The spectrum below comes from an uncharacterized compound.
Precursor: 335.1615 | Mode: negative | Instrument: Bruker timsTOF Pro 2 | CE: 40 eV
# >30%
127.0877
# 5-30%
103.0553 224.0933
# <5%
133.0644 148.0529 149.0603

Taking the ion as [M-H]-, the neutral mass is 335.1615 + 1.0073 = 336.1688 Da.
My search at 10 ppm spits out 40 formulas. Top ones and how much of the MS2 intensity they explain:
C17H24N2O5 +0.8 ppm, 100%
C18H20N6O -3.2 ppm, 100%
C11H25N6O4P +3.8 ppm, 100%
C16H25N4O2P -8.1 ppm, 100%
C17H25ClN4O -8.7 ppm, 100%
Spectrum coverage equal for C17H24N2O5 and C18H20N6O. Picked C17H24N2O5, +0.8 ppm, RDBE 7.
Peak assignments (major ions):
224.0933 C11H14NO4-, loss of C6H9NO
127.0877 C6H11N2O-, loss of C11H12O4
103.0553 C8H7-, loss of C9H16N2O5
Identified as COc1ccc(C(CC(=O)O)NC(=O)CN2CCCC2)cc1OC (molecular formula C17H24N2O5).
